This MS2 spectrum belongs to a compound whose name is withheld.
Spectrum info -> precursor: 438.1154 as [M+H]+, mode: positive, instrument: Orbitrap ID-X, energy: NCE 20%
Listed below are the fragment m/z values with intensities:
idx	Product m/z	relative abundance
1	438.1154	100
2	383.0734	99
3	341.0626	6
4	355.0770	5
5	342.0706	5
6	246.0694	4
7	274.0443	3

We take [M+H]+, so the intact neutral weighs 438.1154 - 1.0073 = 437.1081 Da.
Accurate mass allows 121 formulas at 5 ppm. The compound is C22H20ClN5OS (+0.9 ppm, 15 rings plus double bonds).
Peak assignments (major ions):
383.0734 C19H16ClN4OS+, loss of C3H5N
355.0770 C18H16ClN4S+, loss of C4H5NO
342.0706 C19H17ClNOS+, loss of C3H4N4
341.0626 C17H14ClN4S+, loss of C5H7NO
246.0694 C12H12N3OS+, loss of C10H9ClN2
Putative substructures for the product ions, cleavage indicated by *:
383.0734 *C(=O)CC1N=C(c2ccc(Cl)cc2)c2c(sc(C)c2C)-n2c(C)nnc21
355.0770 *CC1N=C(c2ccc(Cl)cc2)c2c(sc(C)c2C)-n2c(C)nnc21
341.0626 *C1N=C(c2ccc(Cl)cc2)c2c(sc(C)c2C)-n2c(C)nnc21
Identified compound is (+)-JQ1 PA; C22H20ClN5OS; C#CCNC(=O)CC1N=C(c2ccc(Cl)cc2)c2c(sc(C)c2C)-n2c(C)nnc21
